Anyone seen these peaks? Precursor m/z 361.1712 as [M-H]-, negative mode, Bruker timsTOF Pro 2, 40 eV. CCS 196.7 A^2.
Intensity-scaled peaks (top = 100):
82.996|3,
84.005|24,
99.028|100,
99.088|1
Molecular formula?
C18H26N4O2S
Substructure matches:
amide; piperidine
Which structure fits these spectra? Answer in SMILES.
CC(C)c1nnsc1C(=O)NC1CCN(C(=O)C23CCCC2C3)CC1
